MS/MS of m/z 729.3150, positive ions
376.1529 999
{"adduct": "[2M+Na]+", "neutral_mass": "353.1627", "formula": "C21H23NO4", "precursor_ion": "C42H46N2NaO8+", "fragments": "376.1529 C21H23NNaO4+", "instrument": "Bruker timsTOF Pro 2", "collision_energy": "20 eV", "ccs": "262.1"}
